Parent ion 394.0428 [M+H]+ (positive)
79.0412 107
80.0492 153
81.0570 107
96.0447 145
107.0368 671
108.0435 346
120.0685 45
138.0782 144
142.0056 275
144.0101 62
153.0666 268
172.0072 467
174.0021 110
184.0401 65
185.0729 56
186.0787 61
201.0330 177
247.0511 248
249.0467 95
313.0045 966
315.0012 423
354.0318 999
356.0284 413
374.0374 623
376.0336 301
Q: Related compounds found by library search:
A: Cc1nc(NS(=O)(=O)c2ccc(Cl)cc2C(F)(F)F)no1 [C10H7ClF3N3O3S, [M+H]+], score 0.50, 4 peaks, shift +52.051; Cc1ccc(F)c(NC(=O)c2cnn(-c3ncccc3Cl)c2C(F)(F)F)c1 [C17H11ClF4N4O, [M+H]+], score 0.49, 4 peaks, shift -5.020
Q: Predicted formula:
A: C14H14ClF2N3O4S
Q: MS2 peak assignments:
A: 374.0374 C14H14ClFN3O4S+; 354.0318 C14H13ClN3O4S+; 313.0045 C12H10ClN2O4S+
Q: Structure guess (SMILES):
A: CNC(=O)c1cc(S(=O)(=O)Nc2ccc(OC(F)F)c(Cl)c2)cn1C
Q: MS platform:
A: Bruker timsTOF Pro 2
Q: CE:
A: 20/40/60 eV combined
Q: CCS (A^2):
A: 178.2
